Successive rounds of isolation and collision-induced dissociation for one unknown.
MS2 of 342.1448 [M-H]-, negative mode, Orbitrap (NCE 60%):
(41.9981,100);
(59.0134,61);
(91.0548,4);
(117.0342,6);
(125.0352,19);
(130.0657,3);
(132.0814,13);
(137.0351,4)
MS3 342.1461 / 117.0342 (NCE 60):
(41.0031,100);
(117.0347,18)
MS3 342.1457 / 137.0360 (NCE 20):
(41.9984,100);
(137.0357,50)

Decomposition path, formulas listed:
C18H20N3O4-, minus C10H15N3O3 gives C8H5O-
C18H20N3O4-, minus C12H15NO2 gives C6H5N2O2-
formula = C18H21N3O4
smiles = Cc1[nH]c(=O)[nH]c(=O)c1CCC(=O)N1CCOCC1c1ccccc1
name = 6-methyl-5-[3-oxo-3-(3-phenylmorpholin-4-yl)propyl]-1,2,3,4-tetrahydropyrimidine-2,4-dione
